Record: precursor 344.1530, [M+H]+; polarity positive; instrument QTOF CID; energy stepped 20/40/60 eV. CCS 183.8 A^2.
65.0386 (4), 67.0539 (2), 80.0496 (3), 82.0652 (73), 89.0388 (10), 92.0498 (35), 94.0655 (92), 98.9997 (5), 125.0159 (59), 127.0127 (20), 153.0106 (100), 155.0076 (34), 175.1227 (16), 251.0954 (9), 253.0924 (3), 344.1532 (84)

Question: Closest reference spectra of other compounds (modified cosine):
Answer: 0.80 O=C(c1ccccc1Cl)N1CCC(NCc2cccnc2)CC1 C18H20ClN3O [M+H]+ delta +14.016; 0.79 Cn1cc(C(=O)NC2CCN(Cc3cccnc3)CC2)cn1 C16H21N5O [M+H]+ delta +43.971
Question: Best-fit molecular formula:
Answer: C19H22ClN3O
Question: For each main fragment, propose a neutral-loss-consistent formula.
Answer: 153.0106 C8H6ClO+; 125.0159 C7H6Cl+; 94.0655 C6H8N+; 92.0498 C6H6N+; 82.0652 C5H8N+
Question: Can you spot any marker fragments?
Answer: 125.0159 = chlorobenzyl
Question: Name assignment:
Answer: 4-chloro-2-methyl-N-{1-[(pyridin-3-yl)methyl]piperidin-4-yl}benzamide
Question: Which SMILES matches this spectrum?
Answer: C1CN(Cc2cccnc2)CCC1NC(=O)c1ccc(Cl)cc1C
